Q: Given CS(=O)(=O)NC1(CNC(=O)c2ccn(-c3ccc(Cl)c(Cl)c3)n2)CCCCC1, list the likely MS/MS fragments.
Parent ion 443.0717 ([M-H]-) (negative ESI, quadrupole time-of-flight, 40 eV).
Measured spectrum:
n,mz,height
1,210.984,1.00
2,93.997,0.25
3,159.973,0.10
4,365.094,0.05
5,183.972,0.04
6,78.973,0.04
7,443.072,0.03
8,253.989,0.03
CCS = 206.5
